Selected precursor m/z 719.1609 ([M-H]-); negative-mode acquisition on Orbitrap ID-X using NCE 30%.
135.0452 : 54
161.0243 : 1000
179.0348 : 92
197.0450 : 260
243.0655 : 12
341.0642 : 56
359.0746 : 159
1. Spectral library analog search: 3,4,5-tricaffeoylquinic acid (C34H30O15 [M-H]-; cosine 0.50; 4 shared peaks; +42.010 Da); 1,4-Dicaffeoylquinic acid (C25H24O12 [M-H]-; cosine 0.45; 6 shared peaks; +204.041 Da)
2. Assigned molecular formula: C36H32O16
3. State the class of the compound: Lignans, neolignans and related compounds / Cyclobutane lignans
4. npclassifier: Shikimates and Phenylpropanoids / Lignans
5. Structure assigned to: Sagerinic acid
6. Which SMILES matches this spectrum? O=C(O)C(Cc1ccc(O)c(O)c1)OC(=O)C1C(C(=O)OC(Cc2ccc(O)c(O)c2)C(=O)O)C(c2ccc(O)c(O)c2)C1c1ccc(O)c(O)c1
7. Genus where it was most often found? Salvia
